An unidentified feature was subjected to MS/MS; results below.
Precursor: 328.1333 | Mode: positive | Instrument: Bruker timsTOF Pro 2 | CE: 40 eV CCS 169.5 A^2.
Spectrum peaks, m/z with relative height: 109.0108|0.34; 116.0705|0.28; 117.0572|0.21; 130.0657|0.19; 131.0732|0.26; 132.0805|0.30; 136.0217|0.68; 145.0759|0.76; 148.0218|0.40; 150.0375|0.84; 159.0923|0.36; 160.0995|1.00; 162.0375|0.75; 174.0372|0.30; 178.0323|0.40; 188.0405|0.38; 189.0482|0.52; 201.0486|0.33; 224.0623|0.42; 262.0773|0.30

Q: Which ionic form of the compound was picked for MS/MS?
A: [M+H]+
Q: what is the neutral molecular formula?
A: C14H21N3O4S
Q: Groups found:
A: ester, methoxy, tertiary amine, aniline nitrogen, sulfonamide, benzene ring, piperazine
Q: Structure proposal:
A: CNS(=O)(=O)c1ccccc1N1CCN(CC(=O)OC)CC1
